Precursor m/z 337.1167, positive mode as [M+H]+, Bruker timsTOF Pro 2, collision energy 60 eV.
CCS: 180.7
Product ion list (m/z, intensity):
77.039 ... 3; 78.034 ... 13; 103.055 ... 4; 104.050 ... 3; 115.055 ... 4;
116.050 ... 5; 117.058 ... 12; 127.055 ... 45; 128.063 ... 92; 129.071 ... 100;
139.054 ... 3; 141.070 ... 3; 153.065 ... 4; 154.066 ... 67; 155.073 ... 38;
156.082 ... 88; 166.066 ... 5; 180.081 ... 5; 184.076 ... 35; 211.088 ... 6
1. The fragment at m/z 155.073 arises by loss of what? C6H7F3NO2
2. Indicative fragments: 77.039 = phenyl
3. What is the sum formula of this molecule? C17H15F3N2O2
4. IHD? 10
5. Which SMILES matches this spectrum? O=C(c1cncc(-c2ccccc2)c1)N1CCC(O)(C(F)(F)F)C1
